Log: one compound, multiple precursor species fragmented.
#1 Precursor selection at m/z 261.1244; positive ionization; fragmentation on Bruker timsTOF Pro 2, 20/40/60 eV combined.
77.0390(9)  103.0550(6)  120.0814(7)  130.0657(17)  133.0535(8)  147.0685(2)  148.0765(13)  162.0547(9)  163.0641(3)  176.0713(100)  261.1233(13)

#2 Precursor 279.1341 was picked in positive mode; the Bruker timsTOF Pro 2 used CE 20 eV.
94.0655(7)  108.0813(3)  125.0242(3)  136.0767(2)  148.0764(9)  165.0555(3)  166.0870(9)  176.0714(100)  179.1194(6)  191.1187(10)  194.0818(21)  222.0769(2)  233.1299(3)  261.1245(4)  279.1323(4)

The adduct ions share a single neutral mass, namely 278.1277 from 261.1244 as [M+H-H2O]+; 278.1268 from 279.1341 as [M+H]+.
Formula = C14H18N2O4
Fragments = from the [M+H-H2O]+ precursor, 176.0713 C10H10NO2+; 162.0547 C9H8NO2+; 148.0765 C9H10NO+; 133.0535 C8H7NO+; 130.0657 C9H8N+
Smiles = O=C(CN(Cc1cc(=O)c(O)co1)C1CC1)NC1CC1
